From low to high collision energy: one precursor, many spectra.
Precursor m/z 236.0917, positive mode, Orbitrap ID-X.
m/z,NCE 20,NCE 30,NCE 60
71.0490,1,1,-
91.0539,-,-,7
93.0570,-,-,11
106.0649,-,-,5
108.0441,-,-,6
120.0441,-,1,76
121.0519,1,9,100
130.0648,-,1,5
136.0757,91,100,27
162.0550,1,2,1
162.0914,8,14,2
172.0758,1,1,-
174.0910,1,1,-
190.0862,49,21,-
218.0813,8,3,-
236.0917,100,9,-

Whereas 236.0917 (C12H14NO4+) is the most intense fragment under gentle conditions, 121.0519 (C7H7NO+) prevails under harsh ones.
Adduct: [M+H]+
Fragments: 190.0862 C11H12NO2+; 162.0914 C10H12NO+; 136.0757 C8H10NO+; 121.0519 C7H7NO+; 120.0441 C7H6NO+; 93.0570 C6H7N+
Formula: C12H13NO4
Smiles: OC(=O)C1CC(=O)N(c2ccccc2OC)C1
